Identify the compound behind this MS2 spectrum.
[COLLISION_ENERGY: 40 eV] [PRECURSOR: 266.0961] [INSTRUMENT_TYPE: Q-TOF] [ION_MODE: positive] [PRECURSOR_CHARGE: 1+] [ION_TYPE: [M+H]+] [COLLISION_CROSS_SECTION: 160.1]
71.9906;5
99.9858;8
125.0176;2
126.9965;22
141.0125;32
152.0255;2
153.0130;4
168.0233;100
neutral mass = 265.0885
fragments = 168.0233 C6H6N3OS+
formula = C12H15N3O2S
groups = pyrimidine
smiles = Cc1nsc2ncn(CCOCC3CC3)c(=O)c12
